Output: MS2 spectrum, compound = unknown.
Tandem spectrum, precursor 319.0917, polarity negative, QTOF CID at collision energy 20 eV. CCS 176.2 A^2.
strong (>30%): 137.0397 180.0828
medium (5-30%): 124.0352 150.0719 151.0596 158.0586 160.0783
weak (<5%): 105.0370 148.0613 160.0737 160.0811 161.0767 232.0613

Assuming [M-H]-, what neutral mass results? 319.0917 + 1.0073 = 320.0990 Da.
69 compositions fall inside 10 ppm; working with C16H17FN2O2S (-1.6 ppm; RDBE 9).
Formulas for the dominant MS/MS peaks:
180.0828 C10H11FNO-, loss of C6H5NOS
150.0719 C9H9FN-, loss of C7H7NO2S
Putative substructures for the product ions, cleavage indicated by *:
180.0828 *N1CCOC(c2cccc(F)c2)C1
Annotated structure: 2-(3-fluorophenyl)-N-[(thiophen-2-yl)methyl]morpholine-4-carboxamide (C16H17FN2O2S), O=C(NCc1cccs1)N1CCOC(c2cccc(F)c2)C1
